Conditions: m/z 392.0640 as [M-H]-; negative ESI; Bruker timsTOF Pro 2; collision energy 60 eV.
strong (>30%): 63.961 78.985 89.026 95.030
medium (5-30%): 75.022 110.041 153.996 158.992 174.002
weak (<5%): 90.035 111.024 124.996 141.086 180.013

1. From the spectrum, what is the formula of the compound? C15H20FNO6S2
2. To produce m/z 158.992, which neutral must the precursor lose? C9H15NO4S
3. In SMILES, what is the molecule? c1(F)cc(C(=O)O)ccc1S(=O)(=O)NC1CCC(CS(C)(=O)=O)CC1
